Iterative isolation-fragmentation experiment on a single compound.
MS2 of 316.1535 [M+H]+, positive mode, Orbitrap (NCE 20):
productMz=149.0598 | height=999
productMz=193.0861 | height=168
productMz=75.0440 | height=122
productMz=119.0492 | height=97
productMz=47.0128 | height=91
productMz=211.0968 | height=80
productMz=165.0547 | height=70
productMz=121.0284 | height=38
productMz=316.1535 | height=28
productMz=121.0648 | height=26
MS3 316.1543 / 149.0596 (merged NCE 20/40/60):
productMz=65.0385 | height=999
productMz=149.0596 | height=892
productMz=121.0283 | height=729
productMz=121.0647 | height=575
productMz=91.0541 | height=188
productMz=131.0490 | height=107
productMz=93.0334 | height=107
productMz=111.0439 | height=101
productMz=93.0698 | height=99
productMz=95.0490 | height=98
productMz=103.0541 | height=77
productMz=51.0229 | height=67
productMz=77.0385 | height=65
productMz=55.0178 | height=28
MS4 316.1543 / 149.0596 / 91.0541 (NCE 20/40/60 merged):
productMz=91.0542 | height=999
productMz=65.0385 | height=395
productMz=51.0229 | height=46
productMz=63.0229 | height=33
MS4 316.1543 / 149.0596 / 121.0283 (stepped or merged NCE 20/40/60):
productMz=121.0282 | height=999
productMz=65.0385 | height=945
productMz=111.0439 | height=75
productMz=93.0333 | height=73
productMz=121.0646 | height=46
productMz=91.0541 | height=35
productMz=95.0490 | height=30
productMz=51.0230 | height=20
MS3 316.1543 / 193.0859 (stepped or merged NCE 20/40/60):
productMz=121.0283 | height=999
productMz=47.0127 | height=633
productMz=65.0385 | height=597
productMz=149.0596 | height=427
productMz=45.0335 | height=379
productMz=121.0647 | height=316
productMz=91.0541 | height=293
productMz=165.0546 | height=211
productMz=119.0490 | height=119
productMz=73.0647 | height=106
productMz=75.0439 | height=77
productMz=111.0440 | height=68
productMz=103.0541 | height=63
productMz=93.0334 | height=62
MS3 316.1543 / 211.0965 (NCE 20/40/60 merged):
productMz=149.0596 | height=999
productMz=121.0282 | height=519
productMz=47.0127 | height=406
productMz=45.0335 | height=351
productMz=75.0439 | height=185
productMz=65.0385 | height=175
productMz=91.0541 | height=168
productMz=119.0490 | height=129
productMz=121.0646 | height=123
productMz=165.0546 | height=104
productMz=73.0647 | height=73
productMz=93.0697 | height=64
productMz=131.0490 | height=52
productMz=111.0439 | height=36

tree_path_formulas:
C18H22NO4+, minus C9H13NO2 gives C9H9O2+, minus C2H2O2 gives C7H7+
C18H22NO4+, minus C9H13NO2 gives C9H9O2+, minus C2H4 gives C7H5O2+
C18H22NO4+, minus C7H9NO gives C11H13O3+
Elemental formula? C18H21NO4
Elucidated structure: CCOCCOc1ccccc1C(=O)Nc1ccccc1OC
